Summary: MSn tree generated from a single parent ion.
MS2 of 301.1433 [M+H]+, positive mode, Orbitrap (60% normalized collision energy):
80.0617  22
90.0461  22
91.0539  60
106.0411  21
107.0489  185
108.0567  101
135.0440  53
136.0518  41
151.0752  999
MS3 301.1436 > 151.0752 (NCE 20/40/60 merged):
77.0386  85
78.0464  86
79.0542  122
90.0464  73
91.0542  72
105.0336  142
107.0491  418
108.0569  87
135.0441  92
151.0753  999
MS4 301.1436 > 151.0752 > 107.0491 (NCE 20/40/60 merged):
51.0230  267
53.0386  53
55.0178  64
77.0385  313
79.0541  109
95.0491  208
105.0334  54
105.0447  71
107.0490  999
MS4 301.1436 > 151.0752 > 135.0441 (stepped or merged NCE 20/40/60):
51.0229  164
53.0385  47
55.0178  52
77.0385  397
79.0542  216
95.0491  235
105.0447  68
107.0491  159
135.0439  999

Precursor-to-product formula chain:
C18H21O4+ -(C9H10O2)-> C9H11O2+ -(C2H4O)-> C7H7O+
C18H21O4+ -(C9H10O2)-> C9H11O2+ -(CH4)-> C8H7O2+
{"formula": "C18H20O4", "smiles": "C(CC(=O)c1ccc(OC)cc1)c1ccc(OC)c(OC)c1"}
